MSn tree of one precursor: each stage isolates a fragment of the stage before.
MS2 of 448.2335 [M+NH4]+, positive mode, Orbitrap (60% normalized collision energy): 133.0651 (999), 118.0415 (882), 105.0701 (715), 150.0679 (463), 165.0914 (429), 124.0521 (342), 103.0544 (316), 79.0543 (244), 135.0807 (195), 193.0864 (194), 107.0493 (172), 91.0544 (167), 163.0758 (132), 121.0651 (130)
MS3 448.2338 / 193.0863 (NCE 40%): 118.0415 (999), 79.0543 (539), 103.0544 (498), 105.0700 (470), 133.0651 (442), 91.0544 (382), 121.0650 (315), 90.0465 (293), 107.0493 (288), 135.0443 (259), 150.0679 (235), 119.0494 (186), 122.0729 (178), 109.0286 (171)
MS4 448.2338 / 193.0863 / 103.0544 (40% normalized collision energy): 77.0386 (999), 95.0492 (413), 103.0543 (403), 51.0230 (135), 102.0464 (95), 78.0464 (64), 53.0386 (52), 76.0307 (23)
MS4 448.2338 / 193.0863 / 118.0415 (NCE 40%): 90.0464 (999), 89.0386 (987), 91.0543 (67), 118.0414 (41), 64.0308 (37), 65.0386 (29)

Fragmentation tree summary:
C24H34NO7+, minus C13H21NO4 gives C11H13O3+, minus C3H6O3 gives C8H7+
C24H34NO7+, minus C13H21NO4 gives C11H13O3+, minus C3H7O2 gives C8H6O+
Give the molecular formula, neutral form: C24H30O7
Biosynthetic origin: Shikimates and Phenylpropanoids > Lignans > Neolignans
Proposed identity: Maceneolignan H
Translate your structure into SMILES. O=C(C)OC(c1ccc(OC)c(OC)c1)C(C)Oc1c(OC)cc(CC=C)cc1OC
Natural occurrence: Myristica fragrans
